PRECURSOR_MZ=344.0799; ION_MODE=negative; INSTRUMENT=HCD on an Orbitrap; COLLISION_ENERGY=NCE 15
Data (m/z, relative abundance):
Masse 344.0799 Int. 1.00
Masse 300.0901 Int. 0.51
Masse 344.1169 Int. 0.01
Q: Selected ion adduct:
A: [M-H]-
Q: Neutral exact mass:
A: 345.0880
Q: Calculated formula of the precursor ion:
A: C17H15ClN3O3-
Q: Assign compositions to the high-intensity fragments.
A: 300.0901 C16H15ClN3O-
Q: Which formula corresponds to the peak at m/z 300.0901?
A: C16H15ClN3O-
Q: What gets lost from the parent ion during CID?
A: CO2 (carbon dioxide) to 300.0901
Q: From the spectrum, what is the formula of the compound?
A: C17H16ClN3O3
Q: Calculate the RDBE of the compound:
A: 11
Q: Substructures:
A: carboxylic acid, aniline nitrogen, benzene ring, imidazole, aryl chloride
Q: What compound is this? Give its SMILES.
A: Cn1c(=O)n(C)c2cc(CNc3ccc(Cl)c(C(=O)O)c3)ccc21
